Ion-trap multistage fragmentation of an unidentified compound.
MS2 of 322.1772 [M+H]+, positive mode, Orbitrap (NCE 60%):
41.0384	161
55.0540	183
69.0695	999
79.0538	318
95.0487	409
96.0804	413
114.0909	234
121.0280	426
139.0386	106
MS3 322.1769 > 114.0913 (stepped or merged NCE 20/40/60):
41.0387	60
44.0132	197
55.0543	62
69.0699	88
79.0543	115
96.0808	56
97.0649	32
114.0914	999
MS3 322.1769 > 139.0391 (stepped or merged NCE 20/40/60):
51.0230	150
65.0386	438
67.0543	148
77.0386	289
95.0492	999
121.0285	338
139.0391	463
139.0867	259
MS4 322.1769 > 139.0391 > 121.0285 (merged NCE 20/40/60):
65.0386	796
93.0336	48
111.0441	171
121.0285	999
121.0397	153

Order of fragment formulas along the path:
C16H24N3O4+ -(C9H17N3O)-> C7H7O3+ -(H2O)-> C7H5O2+
{"formula": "C16H23N3O4", "smiles": "CCOC(=O)c1ccc(OC(=O)CCCCCN=C(N)N)cc1", "name": "gabexate"}
